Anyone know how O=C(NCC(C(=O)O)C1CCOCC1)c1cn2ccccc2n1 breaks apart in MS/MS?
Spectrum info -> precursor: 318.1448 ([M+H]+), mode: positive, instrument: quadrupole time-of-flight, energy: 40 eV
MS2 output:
> 145.040 (100)
> 95.050 (24)
> 117.045 (6)
> 174.066 (5)
> 163.051 (3)
> 97.065 (3)
